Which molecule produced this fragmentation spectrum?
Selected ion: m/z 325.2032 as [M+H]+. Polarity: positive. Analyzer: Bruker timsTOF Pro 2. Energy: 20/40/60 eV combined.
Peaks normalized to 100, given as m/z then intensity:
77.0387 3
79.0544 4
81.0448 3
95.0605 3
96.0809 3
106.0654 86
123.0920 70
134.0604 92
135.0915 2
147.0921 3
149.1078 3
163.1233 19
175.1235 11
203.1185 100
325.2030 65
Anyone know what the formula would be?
C19H24N4O
Inferred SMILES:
NC(=O)c1ccc(CN2CCCC2c2nc3c([nH]2)CCCC3)cc1
Known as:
4-{[2-(4,5,6,7-tetrahydro-1H-1,3-benzodiazol-2-yl)pyrrolidin-1-yl]methyl}benzamide
